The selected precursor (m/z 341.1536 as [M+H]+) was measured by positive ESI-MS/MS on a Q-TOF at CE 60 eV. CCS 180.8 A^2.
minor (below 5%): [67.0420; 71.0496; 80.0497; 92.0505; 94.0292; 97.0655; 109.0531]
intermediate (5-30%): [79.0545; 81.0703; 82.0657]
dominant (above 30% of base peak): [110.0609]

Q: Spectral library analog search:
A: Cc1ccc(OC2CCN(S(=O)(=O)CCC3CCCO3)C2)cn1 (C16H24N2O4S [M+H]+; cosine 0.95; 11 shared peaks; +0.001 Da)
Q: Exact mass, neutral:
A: 340.1457
Q: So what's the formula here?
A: C16H24N2O4S
Q: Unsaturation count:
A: 6
Q: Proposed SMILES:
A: c1(C)ncccc1OC1CCN(S(=O)(=O)CCC2CCCO2)C1
Q: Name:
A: 2-methyl-3-({1-[2-(oxolan-2-yl)ethanesulfonyl]pyrrolidin-3-yl}oxy)pyridine
